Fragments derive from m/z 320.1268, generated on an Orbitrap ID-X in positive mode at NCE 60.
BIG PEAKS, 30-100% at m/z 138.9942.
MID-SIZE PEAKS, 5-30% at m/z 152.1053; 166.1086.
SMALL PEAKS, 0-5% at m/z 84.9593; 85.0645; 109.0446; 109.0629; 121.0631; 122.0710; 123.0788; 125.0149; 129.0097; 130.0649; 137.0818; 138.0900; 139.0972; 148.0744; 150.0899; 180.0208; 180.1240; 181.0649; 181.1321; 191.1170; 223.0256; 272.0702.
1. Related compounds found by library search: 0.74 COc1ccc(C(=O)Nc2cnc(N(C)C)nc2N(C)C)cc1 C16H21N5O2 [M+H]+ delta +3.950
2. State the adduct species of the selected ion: [M+H]+
3. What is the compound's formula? C15H18ClN5O
4. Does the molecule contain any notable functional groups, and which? amide, benzene ring, pyrimidine, aryl chloride
5. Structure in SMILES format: CN(C)c1ncc(NC(=O)c2ccccc2Cl)c(N(C)C)n1
